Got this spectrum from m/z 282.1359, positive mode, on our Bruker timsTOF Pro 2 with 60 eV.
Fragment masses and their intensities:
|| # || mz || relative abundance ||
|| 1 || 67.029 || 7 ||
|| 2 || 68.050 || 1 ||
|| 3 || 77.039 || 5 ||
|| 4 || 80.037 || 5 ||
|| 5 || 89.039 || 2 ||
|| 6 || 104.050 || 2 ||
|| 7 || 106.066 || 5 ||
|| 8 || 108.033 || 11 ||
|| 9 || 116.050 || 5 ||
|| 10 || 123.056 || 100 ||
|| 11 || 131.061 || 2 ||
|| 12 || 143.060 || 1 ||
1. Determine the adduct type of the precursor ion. [M+H]+
2. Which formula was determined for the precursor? C15H16N5O+
3. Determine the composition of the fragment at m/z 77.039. C6H5+
4. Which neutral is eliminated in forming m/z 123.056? C9H9N3
5. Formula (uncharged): C15H15N5O
6. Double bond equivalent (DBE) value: 11
7. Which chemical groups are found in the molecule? amide, benzene ring, pyrazole
8. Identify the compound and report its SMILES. n1(-c2ccccc2)cc(NC(=O)c2cc(CC)n[nH]2)cn1
